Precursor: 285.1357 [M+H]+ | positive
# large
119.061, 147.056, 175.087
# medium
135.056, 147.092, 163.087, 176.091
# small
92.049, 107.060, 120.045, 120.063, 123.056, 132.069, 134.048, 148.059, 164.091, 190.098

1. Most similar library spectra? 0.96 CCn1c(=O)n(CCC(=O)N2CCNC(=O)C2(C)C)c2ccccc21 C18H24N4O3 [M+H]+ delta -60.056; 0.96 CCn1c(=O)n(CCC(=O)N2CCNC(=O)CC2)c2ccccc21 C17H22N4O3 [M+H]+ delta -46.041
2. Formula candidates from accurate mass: C13H21N2O3P (-2.0 ppm), C15H16N4O2 (+3.9 ppm), C7H21ClN8S (-5.0 ppm), C8H13FN10O (+9.3 ppm); 27 CHNOPSFCl formulas within 10 ppm
3. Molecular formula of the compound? C15H16N4O2
4. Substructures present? benzene ring; imidazole
5. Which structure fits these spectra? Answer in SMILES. C1(c2noc(Cn3c(=O)n(CC)c4ccccc43)n2)CC1
6. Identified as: 1-[(3-cyclopropyl-1,2,4-oxadiazol-5-yl)methyl]-3-ethyl-2,3-dihydro-1H-1,3-benzodiazol-2-one
7. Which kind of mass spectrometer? Bruker timsTOF Pro 2
8. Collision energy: 40 eV
